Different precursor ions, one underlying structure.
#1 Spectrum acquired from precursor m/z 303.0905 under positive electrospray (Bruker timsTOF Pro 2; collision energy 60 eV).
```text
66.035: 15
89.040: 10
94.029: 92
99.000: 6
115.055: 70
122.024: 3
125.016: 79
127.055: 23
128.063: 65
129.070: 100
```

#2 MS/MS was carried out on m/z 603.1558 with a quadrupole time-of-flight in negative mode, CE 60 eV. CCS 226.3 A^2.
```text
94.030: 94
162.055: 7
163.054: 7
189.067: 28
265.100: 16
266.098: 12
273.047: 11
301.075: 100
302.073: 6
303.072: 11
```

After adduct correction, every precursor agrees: 302.0832 from 303.0905 as [M+H]+, 302.0815 from 603.1558 as [2M-H]-.
1. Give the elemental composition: C16H15ClN2O2
2. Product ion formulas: from the [M+H]+ precursor, 129.070 C10H9+, 128.063 C10H8+, 125.016 C7H6Cl+, 115.055 C9H7+, 94.029 C5H4NO+
3. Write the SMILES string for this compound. O=C(c1cccc(=O)[nH]1)N1CCCC1c1ccccc1Cl
